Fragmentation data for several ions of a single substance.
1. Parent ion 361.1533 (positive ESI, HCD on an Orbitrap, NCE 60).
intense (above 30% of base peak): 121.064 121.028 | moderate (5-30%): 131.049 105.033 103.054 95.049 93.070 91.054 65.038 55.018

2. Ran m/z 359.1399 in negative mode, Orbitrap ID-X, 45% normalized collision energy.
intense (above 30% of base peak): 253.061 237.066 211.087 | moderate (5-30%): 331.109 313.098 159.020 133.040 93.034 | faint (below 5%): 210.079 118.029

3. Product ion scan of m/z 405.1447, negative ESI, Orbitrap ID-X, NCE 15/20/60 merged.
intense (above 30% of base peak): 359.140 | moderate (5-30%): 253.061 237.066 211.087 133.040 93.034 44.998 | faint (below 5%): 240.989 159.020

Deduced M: 360.1460 from 361.1533 as [M+H]+, 360.1472 from 359.1399 as [M-H]-, 360.1465 from 405.1447 as [M+HCOO]-.
FORMULA	C22H20N2O3
FRAGMENTS	from the [M-H]- precursor, 331.109 C20H15N2O3-, 253.061 C14H9N2O3-, 237.066 C14H9N2O2-, 211.087 C13H11N2O-, 93.034 C6H5O-
SMILES	CCOc1ccccc1C(=O)Nc1cccc(NC(=O)c2ccccc2)c1
